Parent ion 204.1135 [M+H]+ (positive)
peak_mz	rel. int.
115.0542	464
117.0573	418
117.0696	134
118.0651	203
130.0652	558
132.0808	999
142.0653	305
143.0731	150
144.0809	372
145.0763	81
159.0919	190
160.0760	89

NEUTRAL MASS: 203.1059
FORMULA: C11H13N3O
FRAGMENTS: 159.0919 C10H11N2+; 144.0809 C10H10N+; 142.0653 C10H8N+; 132.0808 C9H10N+; 130.0652 C9H8N+; 118.0651 C8H8N+; 117.0573 C8H7N+; 115.0542 C9H7+
NEUTRAL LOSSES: CH3NO (formamide (or NH3 + CO)) to 159.0919
DIAGNOSTIC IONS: 159.0919 = tryptophan immonium, 130.0652 = indolylmethyl (quinolinium)
SMILES: NC(=O)C(N)Cc1c[nH]c2ccccc12
NAME: L-Tryptophanamide
INSTRUMENT: Orbitrap ID-X
COLLISION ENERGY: NCE 60
